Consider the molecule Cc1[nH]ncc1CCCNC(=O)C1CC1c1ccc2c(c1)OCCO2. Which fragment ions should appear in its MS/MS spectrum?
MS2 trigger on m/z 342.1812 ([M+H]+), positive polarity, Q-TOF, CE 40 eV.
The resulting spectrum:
95.061 : 0.11 "C5H7N2+", 119.050 : 0.11 "C8H7O+", 131.050 : 0.52 "C9H7O+", 147.045 : 0.17 "C9H7O2+", 160.053 : 0.14, 175.076 : 1.00 "C11H11O2+", 185.061 : 0.44 "C12H9O2+", 203.071 : 0.55 "C12H11O3+"
